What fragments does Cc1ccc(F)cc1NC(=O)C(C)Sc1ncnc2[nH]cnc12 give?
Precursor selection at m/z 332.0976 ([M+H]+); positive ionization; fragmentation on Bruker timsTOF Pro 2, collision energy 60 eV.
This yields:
91.055 : 17
92.025 : 12
94.040 : 14
109.045 : 8
117.057 : 5
118.041 : 13
119.036 : 100
121.051 : 54
126.012 : 15
134.059 : 7
135.066 : 12
136.056 : 7
137.064 : 8
145.051 : 12
147.067 : 8
152.028 : 6
152.087 : 9
153.024 : 94
155.018 : 5
179.039 : 63
CCS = 177.2
